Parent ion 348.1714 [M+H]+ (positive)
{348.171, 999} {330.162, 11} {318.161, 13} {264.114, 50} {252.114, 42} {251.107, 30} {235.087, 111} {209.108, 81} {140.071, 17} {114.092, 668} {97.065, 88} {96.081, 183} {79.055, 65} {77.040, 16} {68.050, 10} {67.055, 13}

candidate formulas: C15H27Cl2N5 (-0.7 ppm), C21H21N3O2 (+2.2 ppm), C10H23F2N5O6 (+7.2 ppm); 52 CHNOPSFCl formulas within 10 ppm
formula: C21H21N3O2
precursor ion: C21H22N3O2+
fragments: 235.087 C15H11N2O+; 114.092 C6H12NO+; 96.081 C6H10N+
smiles: O=C(Nc1c(-c2ccccc2)[nH]c2ccccc12)N1CC2C(CO)C2C1
instrument: Bruker timsTOF Pro 2
collision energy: 20 eV
ccs: 187.7
